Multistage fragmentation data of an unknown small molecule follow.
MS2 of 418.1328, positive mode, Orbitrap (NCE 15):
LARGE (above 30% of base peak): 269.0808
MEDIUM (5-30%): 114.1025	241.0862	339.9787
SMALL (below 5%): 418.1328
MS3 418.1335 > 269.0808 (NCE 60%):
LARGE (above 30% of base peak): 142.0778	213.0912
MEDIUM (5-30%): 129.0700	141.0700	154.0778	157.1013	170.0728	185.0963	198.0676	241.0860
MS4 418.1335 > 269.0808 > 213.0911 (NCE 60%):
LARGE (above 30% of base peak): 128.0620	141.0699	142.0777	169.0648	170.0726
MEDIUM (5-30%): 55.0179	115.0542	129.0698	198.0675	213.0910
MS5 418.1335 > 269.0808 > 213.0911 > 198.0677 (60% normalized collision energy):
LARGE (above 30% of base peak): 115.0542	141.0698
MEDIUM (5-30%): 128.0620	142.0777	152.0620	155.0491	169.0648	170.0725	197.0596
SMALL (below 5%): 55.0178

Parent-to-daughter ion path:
C21H24NO6S+ -(C5H11NO2S)-> C16H13O4+ -(C2O2)-> C14H13O2+ -(CH3)-> C13H10O2+
{"adduct": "[M+H]+", "formula": "C21H23NO6S", "smiles": "Cc1coc2c1c(C)cc1oc(=O)c(CC(=O)NC3(C)CCS(=O)(=O)C3)c(C)c12"}
